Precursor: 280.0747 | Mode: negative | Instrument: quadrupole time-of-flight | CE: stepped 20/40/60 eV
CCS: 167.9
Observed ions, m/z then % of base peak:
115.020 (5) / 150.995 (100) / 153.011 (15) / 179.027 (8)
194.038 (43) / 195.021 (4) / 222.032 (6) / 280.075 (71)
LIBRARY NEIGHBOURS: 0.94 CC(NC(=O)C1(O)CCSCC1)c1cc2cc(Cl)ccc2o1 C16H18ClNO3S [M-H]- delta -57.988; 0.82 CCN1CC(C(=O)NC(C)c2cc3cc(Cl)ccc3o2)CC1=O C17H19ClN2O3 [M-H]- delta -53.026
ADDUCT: [M-H]-
CANDIDATE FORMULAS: C14H16ClNO3 (+0.4 ppm), C9H17Cl2N5O (+3.4 ppm), C6H14F3N3O6 (-5.3 ppm), C8H16F4NO3P (+5.6 ppm); 32 CHNOPSFCl formulas within 10 ppm
FORMULA: C14H16ClNO3
FRAGMENTS: 222.032 C11H9ClNO2-; 194.038 C10H9ClNO-; 179.027 C10H8ClO-; 153.011 C8H6ClO-; 150.995 C8H4ClO-; 115.020 C8H3O-
SMILES: c1c(C(C)NC(=O)C(C)(C)O)oc2ccc(Cl)cc12
